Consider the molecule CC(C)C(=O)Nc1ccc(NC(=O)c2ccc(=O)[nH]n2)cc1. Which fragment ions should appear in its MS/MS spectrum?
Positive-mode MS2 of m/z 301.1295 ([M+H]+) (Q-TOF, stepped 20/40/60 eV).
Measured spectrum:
MZ;int;Ion
108.069;183;C6H8N2+
109.077;154;C6H9N2+
123.020;310;C5H3N2O2+
161.108;286;C10H13N2+
179.119;999;C10H15N2O+
231.088;284;C11H11N4O2+
283.119;490;C15H15N4O2+
301.130;683;C15H17N4O3+
